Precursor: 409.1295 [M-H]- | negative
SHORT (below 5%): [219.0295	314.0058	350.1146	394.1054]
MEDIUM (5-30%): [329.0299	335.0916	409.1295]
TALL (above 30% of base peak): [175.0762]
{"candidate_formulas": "C23H22O7 (+0.5 ppm), C11H29Cl2N6O4P (+0.7 ppm), C15H30Cl2F2N2O2S (-1.3 ppm); 97 CHNOPSFCl formulas within 5 ppm", "formula": "C23H22O7", "instrument": "Orbitrap ID-X", "collision_energy": "30% (normalized)"}
